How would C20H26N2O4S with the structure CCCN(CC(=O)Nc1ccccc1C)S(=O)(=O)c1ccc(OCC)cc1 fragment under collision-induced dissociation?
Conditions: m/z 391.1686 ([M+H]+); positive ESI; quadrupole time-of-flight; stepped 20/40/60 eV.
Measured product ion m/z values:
big peaks	72.0808, 121.0653, 185.0272, 256.1008
mid-size peaks	77.0387, 91.0547, 109.0289, 137.0603, 149.0714, 187.0248, 258.0981, 391.1686
CCS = 194.9
